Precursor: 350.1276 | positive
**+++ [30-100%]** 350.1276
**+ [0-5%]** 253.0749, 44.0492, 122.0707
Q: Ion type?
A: [M+H]+
Q: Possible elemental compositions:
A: C15H19N5O3S (-1.5 ppm), C9H22Cl2FN7O2 (+2.1 ppm), C17H20ClN3O3 (+2.9 ppm); 39 CHNOPSFCl formulas within 5 ppm
Q: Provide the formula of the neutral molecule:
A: C15H19N5O3S
Q: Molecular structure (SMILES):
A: Cc1noc(C)c1S(=O)(=O)N1CC2CN(c3cnccn3)CC2C1
Q: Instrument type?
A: Orbitrap ID-X
Q: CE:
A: 20% (normalized)
